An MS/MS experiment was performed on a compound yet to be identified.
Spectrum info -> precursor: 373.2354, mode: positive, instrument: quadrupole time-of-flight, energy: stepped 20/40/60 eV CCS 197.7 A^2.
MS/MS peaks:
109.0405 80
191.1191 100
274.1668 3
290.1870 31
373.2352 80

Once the [M+H]+ adduct is accounted for, M = 373.2354 - 1.0073 = 372.2281 Da.
There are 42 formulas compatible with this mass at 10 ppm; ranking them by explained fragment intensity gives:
C14H31F3N6S -0.5 ppm, 100%
C19H28N6O2 +2.0 ppm, 100%
C14H29ClN10 +4.3 ppm, 100%
Same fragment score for C19H28N6O2 and C14H29ClN10; reported formula C19H28N6O2 (error +2.0 ppm, RDBE 9).
Assigned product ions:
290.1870 C16H24N3O2+, loss of C3H5N3
191.1191 C11H15N2O+, loss of C8H14N4O
109.0405 C5H5N2O+, loss of C14H24N4O
Cleaved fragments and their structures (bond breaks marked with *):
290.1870 *C1CC(OC)CN1C(=O)c1cc(C)n(C2CCCCC2)n1
191.1191 *C(=O)c1cc(C)n(C2CCCCC2)n1
109.0405 *C(=O)c1cc(C)n(*)n1
In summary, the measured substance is COC1CC(c2nncn2C)N(C(=O)c2cc(C)n(C3CCCCC3)n2)C1, of composition C19H28N6O2.
